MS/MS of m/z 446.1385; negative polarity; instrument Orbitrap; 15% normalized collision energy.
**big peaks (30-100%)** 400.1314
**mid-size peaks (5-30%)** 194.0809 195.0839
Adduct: [M+HCOO]-
Neutral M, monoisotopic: 401.1409
Elemental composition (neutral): C20H23N3O4S
Determine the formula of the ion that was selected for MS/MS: C21H24N3O6S-
Annotated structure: O(CC)c1ccc(NC(C)=O)cc1S(=O)(=O)NCCc1c[nH]c2ccccc12
